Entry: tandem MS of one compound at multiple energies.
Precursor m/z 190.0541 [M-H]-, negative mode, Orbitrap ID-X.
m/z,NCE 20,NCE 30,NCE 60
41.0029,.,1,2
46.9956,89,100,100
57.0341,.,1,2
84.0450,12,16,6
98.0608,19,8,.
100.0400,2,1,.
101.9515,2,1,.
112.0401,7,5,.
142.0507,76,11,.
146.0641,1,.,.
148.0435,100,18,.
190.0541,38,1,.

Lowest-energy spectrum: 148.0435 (C5H10NO2S-) on top. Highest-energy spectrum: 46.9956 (CH3S-) on top.
Question: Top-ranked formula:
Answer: C7H13NO3S
Question: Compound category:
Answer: Organic acids and derivatives > Carboxylic acids and derivatives > Amino acids, peptides, and analogues
Question: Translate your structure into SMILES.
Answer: CSCCC(NC(C)=O)C(=O)O
Question: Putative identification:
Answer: N-Acetyl-L-methionine
